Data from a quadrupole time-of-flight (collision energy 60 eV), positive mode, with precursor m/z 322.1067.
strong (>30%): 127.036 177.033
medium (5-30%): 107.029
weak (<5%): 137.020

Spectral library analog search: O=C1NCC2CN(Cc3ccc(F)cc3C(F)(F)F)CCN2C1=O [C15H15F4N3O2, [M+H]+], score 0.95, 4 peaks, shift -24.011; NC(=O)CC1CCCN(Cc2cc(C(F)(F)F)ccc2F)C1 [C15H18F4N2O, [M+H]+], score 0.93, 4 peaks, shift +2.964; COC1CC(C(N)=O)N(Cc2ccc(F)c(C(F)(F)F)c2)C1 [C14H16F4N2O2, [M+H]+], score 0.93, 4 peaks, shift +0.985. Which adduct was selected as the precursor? [M+H]+. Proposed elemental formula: C14H15F4NO3. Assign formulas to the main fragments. 177.033 C8H5F4+; 127.036 C7H5F2+; 107.029 C7H4F+. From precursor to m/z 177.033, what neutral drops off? C6H11NO3. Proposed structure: COC(=O)C1CC(O)CN1Cc1cc(F)cc(C(F)(F)F)c1.
